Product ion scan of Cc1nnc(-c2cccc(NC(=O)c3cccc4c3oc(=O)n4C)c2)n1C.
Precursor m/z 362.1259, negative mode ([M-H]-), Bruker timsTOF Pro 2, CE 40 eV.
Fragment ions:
|M/Z|rel_int|
|:-:|:-:|
|104.051|100|
|117.045|3|
|148.041|77|
|157.040|7|
|157.076|3|
|170.040|2|
|170.049|9|
|198.052|5|
|213.078|46|
Ion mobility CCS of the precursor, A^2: 194.8
